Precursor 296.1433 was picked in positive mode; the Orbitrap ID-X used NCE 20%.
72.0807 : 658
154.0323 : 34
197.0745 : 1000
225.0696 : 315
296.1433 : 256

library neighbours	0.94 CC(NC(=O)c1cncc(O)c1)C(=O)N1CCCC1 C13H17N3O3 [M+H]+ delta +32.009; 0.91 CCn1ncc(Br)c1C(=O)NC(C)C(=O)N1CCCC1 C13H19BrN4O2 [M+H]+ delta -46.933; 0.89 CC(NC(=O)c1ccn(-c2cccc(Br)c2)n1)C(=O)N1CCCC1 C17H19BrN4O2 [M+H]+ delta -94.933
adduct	[M+H]+
formula	C14H21N3O2S
precursor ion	C14H22N3O2S+
fragments	225.0696 C10H13N2O2S+, 197.0745 C9H13N2OS+, 72.0807 C4H10N+
smiles	CC(NC(=O)c1cnc(C(C)C)s1)C(=O)N1CCCC1
